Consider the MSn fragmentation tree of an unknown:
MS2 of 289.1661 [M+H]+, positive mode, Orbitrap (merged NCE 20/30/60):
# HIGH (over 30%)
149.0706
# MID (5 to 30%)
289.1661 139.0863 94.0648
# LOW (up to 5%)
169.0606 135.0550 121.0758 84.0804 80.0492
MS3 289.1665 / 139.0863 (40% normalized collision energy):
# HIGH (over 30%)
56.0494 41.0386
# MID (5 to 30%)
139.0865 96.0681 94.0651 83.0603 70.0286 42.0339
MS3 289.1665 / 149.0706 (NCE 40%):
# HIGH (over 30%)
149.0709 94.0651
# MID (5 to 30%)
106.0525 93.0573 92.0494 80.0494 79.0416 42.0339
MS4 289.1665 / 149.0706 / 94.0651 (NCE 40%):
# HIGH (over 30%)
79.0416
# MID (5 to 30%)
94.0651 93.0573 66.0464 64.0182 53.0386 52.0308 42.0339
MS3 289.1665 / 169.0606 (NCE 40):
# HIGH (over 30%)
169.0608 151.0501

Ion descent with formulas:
C15H21N4O2+, minus C8H10N2O gives C7H11N2O+
C15H21N4O2+, minus C7H12N2O gives C8H9N2O+, minus C2HNO gives C6H8N+
Formula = C15H20N4O2
Smiles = CN(C)c1ccc(C(=O)N2CCN(C3CC3)C(=O)C2)cn1
